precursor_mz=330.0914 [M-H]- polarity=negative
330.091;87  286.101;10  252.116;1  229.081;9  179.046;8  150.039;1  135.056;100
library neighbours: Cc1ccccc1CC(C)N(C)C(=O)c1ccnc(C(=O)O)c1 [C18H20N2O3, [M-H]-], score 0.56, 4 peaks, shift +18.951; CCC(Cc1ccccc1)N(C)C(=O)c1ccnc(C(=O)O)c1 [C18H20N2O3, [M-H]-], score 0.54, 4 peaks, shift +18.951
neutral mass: 331.0991
candidate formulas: C16H17N3O3S (-1.2 ppm), C13H24ClF2NS2 (-6.0 ppm), C19H13N3O3 (+9.0 ppm); 66 CHNOPSFCl formulas within 10 ppm
formula: C16H17N3O3S
precursor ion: C16H16N3O3S-
smiles: Cc1nc2c(s1)C(N(C)C(=O)c1cccc(C(=O)O)n1)CCC2
instrument: Bruker timsTOF Pro 2
collision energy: 20 eV
ccs: 192.5
